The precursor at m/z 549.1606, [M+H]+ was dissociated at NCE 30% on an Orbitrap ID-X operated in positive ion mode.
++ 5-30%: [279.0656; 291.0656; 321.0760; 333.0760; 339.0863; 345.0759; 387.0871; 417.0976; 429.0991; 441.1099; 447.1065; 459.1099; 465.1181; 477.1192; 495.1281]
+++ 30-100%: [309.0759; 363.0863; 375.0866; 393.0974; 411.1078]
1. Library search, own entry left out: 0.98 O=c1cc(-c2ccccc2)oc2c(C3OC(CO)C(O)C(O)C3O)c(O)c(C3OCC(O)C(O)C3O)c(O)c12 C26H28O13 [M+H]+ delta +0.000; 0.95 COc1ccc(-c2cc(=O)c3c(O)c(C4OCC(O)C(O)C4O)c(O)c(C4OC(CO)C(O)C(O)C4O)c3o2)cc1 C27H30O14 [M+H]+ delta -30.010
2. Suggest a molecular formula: C26H28O13
3. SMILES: OC1C(CO)OC(c2c(O)c(C3OCC(O)C(O)C3O)c3oc(-c4ccccc4)cc(=O)c3c2O)C(O)C1O
4. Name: Chrysin 6-C-glucoside 8-C-arabinoside
5. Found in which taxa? Scutellaria baicalensis
